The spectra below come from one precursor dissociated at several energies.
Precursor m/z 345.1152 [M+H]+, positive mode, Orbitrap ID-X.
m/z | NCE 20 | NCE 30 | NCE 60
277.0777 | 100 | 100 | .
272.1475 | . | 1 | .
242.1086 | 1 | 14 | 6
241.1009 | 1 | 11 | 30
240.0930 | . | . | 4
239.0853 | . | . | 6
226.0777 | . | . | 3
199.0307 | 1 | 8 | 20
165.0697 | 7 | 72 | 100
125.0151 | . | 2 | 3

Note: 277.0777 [C19H14Cl+] is the top peak at low CE, replaced by 165.0697 [C13H9+] once the energy is high.
1. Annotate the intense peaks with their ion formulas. 277.0777 C19H14Cl+, 242.1086 C19H14+, 241.1009 C19H13+, 199.0307 C13H8Cl+, 165.0697 C13H9+
2. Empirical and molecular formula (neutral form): C22H17ClN2
3. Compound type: Triphenyl compounds
4. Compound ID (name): clotrimazole
5. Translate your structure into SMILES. Clc1ccccc1C(c1ccccc1)(c1ccccc1)n1ccnc1
